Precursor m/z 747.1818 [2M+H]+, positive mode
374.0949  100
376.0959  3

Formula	C18H13F2N3O4
Fragments	374.0949 C18H14F2N3O4+
Instrument	Bruker timsTOF Pro 2
Collision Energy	20 eV
Ccs	244.6
